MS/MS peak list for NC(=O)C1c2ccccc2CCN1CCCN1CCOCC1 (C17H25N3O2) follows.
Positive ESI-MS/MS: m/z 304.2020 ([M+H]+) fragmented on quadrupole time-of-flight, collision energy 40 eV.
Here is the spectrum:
100.076 67 C5H10NO+
128.107 87 C7H14NO+
132.081 45 C9H10N+
146.097 100 C10H12N+
161.108 4 C10H13N2+
172.112 7 C12H14N+
188.107 2 C12H14NO+
189.103 6 C11H13N2O+
217.134 10 C13H17N2O+
Ion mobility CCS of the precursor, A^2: 167.4
